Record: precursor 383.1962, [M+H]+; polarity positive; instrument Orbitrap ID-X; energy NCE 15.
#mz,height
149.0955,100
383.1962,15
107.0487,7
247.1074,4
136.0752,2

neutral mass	382.1893
formula	C22H26N2O4
precursor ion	C22H27N2O4+
fragments	247.1074 C13H15N2O3+; 149.0955 C10H13O+; 107.0487 C7H7O+
smiles	c1cc(OC)ccc1N1CC(C(=O)NCc2ccc(OCCC)cc2)CC1=O
name	1-(4-methoxyphenyl)-5-oxo-N-[(4-propoxyphenyl)methyl]pyrrolidine-3-carboxamide
